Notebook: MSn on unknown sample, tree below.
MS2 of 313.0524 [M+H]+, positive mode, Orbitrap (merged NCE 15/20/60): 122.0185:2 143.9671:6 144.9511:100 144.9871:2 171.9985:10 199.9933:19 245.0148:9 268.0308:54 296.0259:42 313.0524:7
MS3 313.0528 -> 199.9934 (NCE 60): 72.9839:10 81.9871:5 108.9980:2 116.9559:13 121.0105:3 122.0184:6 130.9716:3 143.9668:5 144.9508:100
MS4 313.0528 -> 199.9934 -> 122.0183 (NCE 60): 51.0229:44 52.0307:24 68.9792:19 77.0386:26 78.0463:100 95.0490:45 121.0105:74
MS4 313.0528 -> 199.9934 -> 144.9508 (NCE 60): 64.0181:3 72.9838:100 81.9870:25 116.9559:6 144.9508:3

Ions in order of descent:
C12H14ClN4O2S+ -(C4H7N3O)-> C8H7ClNOS+ -(C3H5N)-> C5H2ClOS+
Formula	C12H13ClN4O2S
Smiles	NC(=O)C(C)(Cn1cccn1)NC(=O)c1cscc1Cl
Name	2-[(4-chlorothiophen-3-yl)formamido]-2-methyl-3-(1H-pyrazol-1-yl)propanamide
